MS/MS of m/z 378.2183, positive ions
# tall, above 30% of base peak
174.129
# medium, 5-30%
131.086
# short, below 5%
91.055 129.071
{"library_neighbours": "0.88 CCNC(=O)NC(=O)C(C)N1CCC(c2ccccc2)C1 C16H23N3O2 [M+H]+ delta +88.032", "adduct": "[M+H]+", "candidate_formulas": "C14H29FN7O2P (+1.6 ppm), C23H27N3O2 (+1.8 ppm), C28H27N (-8.8 ppm); 43 CHNOPSFCl formulas within 10 ppm", "formula": "C23H27N3O2", "rdbe": "12", "smiles": "CC(C(=O)Nc1ccccc1N1CCCC1=O)N1CCC(c2ccccc2)C1", "instrument": "Bruker timsTOF Pro 2", "collision_energy": "40 eV", "ccs": "192.7"}
